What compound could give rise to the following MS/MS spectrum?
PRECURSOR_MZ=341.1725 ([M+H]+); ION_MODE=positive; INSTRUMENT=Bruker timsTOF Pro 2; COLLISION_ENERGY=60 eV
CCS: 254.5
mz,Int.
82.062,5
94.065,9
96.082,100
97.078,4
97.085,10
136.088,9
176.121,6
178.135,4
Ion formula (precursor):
C17H21N6O2+
Anyone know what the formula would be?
C17H20N6O2
Substructures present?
tertiary amine; piperidine; furan
Structure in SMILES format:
c1coc(-c2noc(CN3CCC(c4nnc5n4CCC5)CC3)n2)c1
